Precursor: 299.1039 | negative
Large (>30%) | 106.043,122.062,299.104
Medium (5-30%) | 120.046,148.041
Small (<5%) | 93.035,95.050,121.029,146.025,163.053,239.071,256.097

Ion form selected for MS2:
[M-H]-
Give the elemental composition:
C16H16N2O4
Assigned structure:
c12ccc(CNC(=O)NCc3cccc(O)c3)cc1OCO2
What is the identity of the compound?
3-[(1,3-dioxaindan-5-yl)methyl]-1-[(3-hydroxyphenyl)methyl]urea
Which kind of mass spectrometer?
Bruker timsTOF Pro 2
CE:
20/40/60 eV combined
Collision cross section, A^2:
164.6
